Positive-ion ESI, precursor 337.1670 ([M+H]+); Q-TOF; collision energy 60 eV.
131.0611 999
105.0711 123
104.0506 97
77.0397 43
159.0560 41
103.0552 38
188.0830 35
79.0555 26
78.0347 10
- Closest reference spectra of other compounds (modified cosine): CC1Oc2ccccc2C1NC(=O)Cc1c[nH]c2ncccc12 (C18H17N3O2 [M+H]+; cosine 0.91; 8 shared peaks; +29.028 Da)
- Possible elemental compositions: C14H23F3N4S (+0.5 ppm), C19H20N4O2 (+3.3 ppm), C16H24ClF3N2 (+5.1 ppm); 41 CHNOPSFCl formulas within 10 ppm
- Which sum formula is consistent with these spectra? C19H20N4O2
- Major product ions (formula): 188.0830 C10H10N3O+; 159.0560 C9H7N2O+; 131.0611 C8H7N2+; 105.0711 C8H9+; 103.0552 C8H7+; 77.0397 C6H5+
- Is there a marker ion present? 77.0397 = phenyl
- Annotation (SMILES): CC(c1ccccc1)N(CC(N)=O)C(=O)Cc1c[nH]c2ncccc12
